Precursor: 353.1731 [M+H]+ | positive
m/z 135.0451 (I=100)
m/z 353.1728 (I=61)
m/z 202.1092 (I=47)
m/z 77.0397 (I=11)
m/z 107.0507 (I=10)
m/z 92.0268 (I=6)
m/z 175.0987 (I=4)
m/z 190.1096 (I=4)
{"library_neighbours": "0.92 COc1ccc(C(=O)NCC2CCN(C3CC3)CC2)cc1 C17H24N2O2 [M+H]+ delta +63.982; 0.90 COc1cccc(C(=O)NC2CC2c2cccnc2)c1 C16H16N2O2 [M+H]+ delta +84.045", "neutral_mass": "352.1648", "candidate_formulas": "C10H24F4N6OS (-2.9 ppm), C18H20N6O2 (+3.0 ppm), C16H30FO3PS (+5.9 ppm), C17H24N2O6 (+6.8 ppm); 57 CHNOPSFCl formulas within 10 ppm", "formula": "C18H20N6O2", "fragments": "202.1092 C10H12N5+; 190.1096 C9H12N5+; 175.0987 C9H11N4+; 135.0451 C8H7O2+; 107.0507 C7H7O+; 77.0397 C6H5+", "smiles": "CCc1nc(C2CN(C(=O)c3ccc(OC)cc3)Cc3cn[nH]c32)n[nH]1", "instrument": "Bruker timsTOF Pro 2", "collision_energy": "20/40/60 eV combined", "ccs": "185.0"}
